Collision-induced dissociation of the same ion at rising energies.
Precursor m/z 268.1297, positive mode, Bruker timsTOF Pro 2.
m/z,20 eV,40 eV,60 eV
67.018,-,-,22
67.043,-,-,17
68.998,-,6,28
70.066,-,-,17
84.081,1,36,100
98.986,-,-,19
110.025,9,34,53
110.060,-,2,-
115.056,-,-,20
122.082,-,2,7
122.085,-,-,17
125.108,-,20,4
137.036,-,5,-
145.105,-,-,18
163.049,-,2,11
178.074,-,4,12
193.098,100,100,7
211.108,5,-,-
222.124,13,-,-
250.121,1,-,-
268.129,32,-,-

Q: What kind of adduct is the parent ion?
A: [M+H]+
Q: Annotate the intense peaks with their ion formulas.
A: 222.124 C11H16N3O2+; 193.098 C10H13N2O2+; 178.074 C9H10N2O2+; 125.108 C7H13N2+; 122.085 C7H10N2+; 68.998 C3HO2+
Q: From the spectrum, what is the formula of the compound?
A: C12H17N3O4
Q: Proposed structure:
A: Cc1nc(C(C)(C)C)[nH]c(=O)c1C(=O)NCC(=O)O
